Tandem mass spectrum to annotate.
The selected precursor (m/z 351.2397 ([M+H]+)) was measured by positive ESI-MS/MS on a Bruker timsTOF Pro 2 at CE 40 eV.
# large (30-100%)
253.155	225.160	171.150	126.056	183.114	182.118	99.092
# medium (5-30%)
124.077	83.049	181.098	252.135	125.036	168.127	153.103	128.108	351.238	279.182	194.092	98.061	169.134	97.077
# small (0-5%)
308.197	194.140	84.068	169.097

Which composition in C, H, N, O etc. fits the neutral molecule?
C18H30N4O3
SMILES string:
O1CCC(CN2CCN(C(=O)CCc3nc(C(C)(C)C)no3)CC2)C1
Compound:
3-(3-tert-butyl-1,2,4-oxadiazol-5-yl)-1-{4-[(oxolan-3-yl)methyl]piperazin-1-yl}propan-1-one
